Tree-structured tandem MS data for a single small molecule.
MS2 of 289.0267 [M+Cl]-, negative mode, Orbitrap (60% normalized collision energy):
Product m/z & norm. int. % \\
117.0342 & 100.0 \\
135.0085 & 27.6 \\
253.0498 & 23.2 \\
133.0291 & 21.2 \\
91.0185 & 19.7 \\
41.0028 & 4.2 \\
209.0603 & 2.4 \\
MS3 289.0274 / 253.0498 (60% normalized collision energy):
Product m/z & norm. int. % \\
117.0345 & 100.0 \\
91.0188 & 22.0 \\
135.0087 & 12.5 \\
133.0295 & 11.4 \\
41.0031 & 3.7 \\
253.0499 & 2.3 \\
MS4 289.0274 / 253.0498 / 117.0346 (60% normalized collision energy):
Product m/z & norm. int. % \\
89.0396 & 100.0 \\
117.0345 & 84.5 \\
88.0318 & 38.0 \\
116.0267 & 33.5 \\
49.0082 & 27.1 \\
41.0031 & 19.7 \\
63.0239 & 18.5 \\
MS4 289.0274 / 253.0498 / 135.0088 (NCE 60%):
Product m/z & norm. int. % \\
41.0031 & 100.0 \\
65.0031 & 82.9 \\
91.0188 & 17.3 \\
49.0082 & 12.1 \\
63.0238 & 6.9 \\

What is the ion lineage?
C15H10ClO4-, minus ClH gives C15H9O4-, minus C7H4O3 gives C8H5O-
- So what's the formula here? C15H10O4
- Assigned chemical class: Phenylpropanoids and polyketides > Flavonoids > Flavones
- Structure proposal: O=c1cc(-c2ccc(O)cc2)oc2cccc(O)c12
- What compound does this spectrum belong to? 4',5-Dihydroxyflavone
